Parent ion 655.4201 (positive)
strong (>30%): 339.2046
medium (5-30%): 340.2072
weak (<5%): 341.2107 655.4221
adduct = [2M+Na]+
neutral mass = 316.2151
formula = C19H28N2O2
precursor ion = C38H56N4NaO4+
instrument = Bruker timsTOF Pro 2
collision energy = 20/40/60 eV combined
ccs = 253.8
